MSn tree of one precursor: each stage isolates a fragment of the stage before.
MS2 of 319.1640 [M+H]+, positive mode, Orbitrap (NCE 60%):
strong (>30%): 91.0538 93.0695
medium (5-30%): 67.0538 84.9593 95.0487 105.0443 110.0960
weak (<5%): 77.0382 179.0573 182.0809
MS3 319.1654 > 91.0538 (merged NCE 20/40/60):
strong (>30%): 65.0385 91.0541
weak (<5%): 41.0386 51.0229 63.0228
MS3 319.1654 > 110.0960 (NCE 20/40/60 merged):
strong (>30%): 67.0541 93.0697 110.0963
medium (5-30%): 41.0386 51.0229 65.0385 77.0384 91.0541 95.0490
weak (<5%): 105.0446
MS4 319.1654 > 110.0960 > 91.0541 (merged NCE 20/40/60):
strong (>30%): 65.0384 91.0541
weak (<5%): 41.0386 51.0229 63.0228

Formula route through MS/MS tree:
C17H23N2O4+ -(C10H16N2O4)-> C7H7+
C17H23N2O4+ -(C10H11NO4)-> C7H12N+ -(H5N)-> C7H7+
1. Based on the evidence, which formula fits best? C17H22N2O4
2. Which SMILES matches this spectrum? COc1cc(NC(=O)N2C3C=CCC2CC3)cc(OC)c1OC
